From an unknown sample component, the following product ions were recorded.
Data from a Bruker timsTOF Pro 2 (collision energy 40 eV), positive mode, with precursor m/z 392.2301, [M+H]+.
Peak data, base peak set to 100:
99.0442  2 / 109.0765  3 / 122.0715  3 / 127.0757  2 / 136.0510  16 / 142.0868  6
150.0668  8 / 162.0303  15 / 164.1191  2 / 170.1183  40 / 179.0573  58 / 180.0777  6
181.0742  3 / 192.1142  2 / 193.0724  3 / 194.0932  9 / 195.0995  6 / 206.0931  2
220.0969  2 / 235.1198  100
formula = C19H29N5O4
rdbe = 8
name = ethyl 1-[(3-butyl-7-methyl-2,6-dioxo-2,3,6,7-tetrahydro-1H-purin-8-yl)methyl]piperidine-4-carboxylate
smiles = CCCCn1c(=O)[nH]c(=O)c2c1nc(CN1CCC(C(=O)OCC)CC1)n2C
